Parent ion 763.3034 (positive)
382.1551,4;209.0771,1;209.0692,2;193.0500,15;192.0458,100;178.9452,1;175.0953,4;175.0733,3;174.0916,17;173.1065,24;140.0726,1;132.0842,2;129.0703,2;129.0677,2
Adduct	[2M+H]+
Formula	C21H20FN3O3
Fragments	192.0458 C10H7FNO2+; 174.0916 C11H12NO+; 173.1065 C11H13N2+
Smiles	O=C1CCc2cc(C(=O)NC3CCC(=O)NC3c3ccccc3)c(F)cc2N1
Instrument	Bruker timsTOF Pro 2
Collision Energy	60 eV
Ccs	273.8
